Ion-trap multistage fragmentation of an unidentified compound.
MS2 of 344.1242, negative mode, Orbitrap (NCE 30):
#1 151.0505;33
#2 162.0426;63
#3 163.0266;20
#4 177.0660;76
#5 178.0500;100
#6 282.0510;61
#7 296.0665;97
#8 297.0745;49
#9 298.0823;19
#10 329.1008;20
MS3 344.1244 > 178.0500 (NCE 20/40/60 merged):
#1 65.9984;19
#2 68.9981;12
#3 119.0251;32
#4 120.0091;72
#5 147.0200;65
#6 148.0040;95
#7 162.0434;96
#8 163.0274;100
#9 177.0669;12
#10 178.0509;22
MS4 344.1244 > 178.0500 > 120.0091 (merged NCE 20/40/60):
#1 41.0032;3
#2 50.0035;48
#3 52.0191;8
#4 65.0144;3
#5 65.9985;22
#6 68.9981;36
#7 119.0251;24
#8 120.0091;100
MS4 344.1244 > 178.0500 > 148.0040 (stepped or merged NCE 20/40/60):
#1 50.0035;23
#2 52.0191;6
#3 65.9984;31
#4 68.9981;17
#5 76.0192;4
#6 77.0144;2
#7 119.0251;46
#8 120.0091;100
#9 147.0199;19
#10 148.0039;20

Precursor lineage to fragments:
C17H18N3O5- -(C8H10N2O2)-> C9H8NO3- -(C3H6O)-> C6H2NO2-
C17H18N3O5- -(C8H10N2O2)-> C9H8NO3- -(C2H6)-> C7H2NO3-
adduct: [M-H]-
formula: C17H19N3O5
smiles: COc1cc(OC)c(OC)cc1C=NNC(=O)c1ccc(=O)n(C)c1
